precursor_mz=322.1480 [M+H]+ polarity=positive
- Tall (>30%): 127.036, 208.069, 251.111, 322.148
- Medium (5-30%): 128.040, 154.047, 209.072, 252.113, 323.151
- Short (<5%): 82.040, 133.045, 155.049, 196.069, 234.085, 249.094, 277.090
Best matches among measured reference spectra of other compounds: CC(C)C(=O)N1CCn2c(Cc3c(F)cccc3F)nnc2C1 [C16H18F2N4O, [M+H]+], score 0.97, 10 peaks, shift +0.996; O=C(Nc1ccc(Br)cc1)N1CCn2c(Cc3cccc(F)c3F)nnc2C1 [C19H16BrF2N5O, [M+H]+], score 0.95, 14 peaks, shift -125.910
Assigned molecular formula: C15H17F2N5O
In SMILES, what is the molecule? CCNC(=O)N1CCn2c(Cc3c(F)cccc3F)nnc2C1
Record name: 3-[(2,6-difluorophenyl)methyl]-N-ethyl-5H,6H,7H,8H-[1,2,4]triazolo[4,3-a]pyrazine-7-carboxamide
Instrument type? Bruker timsTOF Pro 2
Which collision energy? 20/40/60 eV combined
Collision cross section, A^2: 171.1
